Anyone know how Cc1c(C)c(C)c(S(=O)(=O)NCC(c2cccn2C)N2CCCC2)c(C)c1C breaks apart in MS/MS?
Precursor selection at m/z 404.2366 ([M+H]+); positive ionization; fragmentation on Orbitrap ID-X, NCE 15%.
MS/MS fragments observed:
72.080 | 2 "C4H10N+"; 121.076 | 26 "C7H9N2+"; 122.083 | 100 "C7H10N2+"; 333.164 | 71 "C18H25N2O2S+"
